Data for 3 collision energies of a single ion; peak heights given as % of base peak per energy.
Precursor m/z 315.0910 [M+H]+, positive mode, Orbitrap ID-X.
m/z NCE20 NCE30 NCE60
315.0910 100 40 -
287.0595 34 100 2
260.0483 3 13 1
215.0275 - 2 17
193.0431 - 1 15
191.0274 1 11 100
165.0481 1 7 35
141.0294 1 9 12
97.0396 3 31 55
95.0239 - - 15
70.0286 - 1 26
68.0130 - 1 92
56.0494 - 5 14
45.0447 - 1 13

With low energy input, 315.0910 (C15H15N4O2S+) is the prominent product ion; with high energy input, 191.0274 (C9H7N2OS+) is.
{"fragments": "287.0595 C13H11N4O2S+, 193.0431 C9H9N2OS+, 191.0274 C9H7N2OS+, 165.0481 C8H9N2S+, 97.0396 C4H5N2O+, 95.0239 C4H3N2O+", "formula": "C15H14N4O2S", "smiles": "CCOc1cc(C(=O)Nc2nc3c(C)cccc3s2)ncn1"}
